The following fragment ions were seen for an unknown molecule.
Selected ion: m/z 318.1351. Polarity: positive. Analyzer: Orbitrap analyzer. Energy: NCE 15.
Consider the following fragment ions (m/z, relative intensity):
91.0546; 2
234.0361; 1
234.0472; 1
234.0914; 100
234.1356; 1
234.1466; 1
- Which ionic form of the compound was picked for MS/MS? [M+H]+
- Suggest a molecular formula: C18H15N5O
- Identify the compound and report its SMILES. O=C(Nc1ncn[nH]1)c1cn(Cc2ccccc2)c2ccccc12
